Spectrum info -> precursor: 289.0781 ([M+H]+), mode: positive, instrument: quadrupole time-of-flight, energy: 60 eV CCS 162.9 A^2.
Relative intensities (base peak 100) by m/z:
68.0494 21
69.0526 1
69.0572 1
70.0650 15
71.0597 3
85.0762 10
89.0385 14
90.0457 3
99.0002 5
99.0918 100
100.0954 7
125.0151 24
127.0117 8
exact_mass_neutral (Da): 288.0699
Can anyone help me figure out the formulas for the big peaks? 125.0151 C7H6Cl+; 99.0918 C5H11N2+; 68.0494 C4H6N+
The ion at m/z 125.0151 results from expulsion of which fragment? C5H12N2O2S
Informative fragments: 125.0151 = chlorobenzyl
Provide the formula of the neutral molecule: C12H17ClN2O2S
What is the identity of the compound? 1-(5-chloro-2-methylbenzenesulfonyl)-1,4-diazepane
Annotated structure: Cc1ccc(Cl)cc1S(=O)(=O)N1CCCNCC1
